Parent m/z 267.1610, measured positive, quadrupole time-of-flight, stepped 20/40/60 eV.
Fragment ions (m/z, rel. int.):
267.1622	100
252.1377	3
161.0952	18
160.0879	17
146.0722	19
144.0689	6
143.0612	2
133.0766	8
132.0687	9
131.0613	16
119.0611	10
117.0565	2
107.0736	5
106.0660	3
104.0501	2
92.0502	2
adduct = [M+H]+
formula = C16H18N4
fragments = 161.0952 C9H11N3+; 160.0879 C9H10N3+; 146.0722 C8H8N3+; 131.0613 C8H7N2+; 119.0611 C7H7N2+
groups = benzene ring, pyridine, imidazole
smiles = c1ccc(CN(C)c2nc3ccccc3n2C)nc1C
